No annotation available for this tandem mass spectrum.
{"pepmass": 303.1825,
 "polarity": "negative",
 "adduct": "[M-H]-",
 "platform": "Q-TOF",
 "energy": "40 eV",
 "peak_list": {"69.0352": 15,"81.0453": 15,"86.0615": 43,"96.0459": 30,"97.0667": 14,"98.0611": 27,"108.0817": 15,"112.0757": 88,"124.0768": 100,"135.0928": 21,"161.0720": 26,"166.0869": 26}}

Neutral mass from [M-H]-: 303.1825 + 1.0073 = 304.1898 Da.
Mass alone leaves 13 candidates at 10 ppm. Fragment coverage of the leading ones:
C16H24N4O2 -0.5 ppm, 100%
C13H25FN4O3 -4.2 ppm, 94%
C9H21FN10O +4.6 ppm, 94%
C14H29N2O3P -5.9 ppm, 94%
Fragment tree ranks C16H24N4O2 first (-0.5 ppm, RDBE 7).
Breaking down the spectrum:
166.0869 C9H12NO2-, loss of C7H11N3
161.0720 C9H9N2O-, loss of C7H14N2O
135.0928 C8H11N2-, loss of C8H12N2O2
124.0768 C7H10NO-, loss of C9H13N3O
112.0757 C6H10NO-, loss of C10H13N3O
98.0611 C5H8NO-, loss of C11H15N3O
96.0459 C5H6NO-, loss of C11H17N3O
86.0615 C4H8NO-, loss of C12H15N3O
81.0453 C4H5N2-, loss of C12H18N2O2
Our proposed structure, C=C(C)CNC(=O)C1CCC(=O)N(CC)C1c1cnn(C)c1, matches the formula C16H24N4O2.
